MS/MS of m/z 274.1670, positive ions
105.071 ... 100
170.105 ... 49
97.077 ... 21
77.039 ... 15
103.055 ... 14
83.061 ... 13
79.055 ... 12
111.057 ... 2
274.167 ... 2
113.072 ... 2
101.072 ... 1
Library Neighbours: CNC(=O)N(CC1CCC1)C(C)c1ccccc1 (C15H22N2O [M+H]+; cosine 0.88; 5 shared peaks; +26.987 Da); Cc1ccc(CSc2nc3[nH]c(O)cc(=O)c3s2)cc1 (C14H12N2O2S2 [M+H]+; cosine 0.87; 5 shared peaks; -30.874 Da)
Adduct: [M+H]+
Neutral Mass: 273.1590
Candidate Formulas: C14H19N5O (+2.8 ppm), C14H27NS2 (+4.5 ppm), C9H19F4N5 (+7.6 ppm), C13H23NO5 (+7.7 ppm), C11H23N5OS (-9.5 ppm); 10 CHNOPSFCl formulas within 10 ppm
Formula: C14H19N5O
Fragments: 170.105 C6H12N5O+, 105.071 C8H9+, 103.055 C8H7+, 79.055 C6H7+, 77.039 C6H5+
Smiles: CC(c1ccccc1)N(C)Cc1cn(CC(N)=O)nn1
Name: 2-(4-{[methyl(1-phenylethyl)amino]methyl}-1H-1,2,3-triazol-1-yl)acetamide
Instrument: Bruker timsTOF Pro 2
Collision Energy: stepped 20/40/60 eV
Ccs: 166.2
